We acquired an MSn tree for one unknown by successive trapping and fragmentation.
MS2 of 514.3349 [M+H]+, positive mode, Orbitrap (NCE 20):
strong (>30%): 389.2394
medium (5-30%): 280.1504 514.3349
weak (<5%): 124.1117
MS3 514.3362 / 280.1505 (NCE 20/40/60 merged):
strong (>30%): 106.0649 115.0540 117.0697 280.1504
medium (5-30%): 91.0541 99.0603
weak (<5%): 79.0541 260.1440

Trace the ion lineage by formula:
C29H42F2N5O+, minus C13H22N4 gives C16H20F2NO+
formula: C29H41F2N5O
class: Alkaloids and derivatives / Tropane alkaloids
smiles: Cc1nnc(C(C)C)n1C1CC2CCC(C1)N2CCC(NC(=O)C1CCC(F)(F)CC1)c1ccccc1
name: Maraviroc
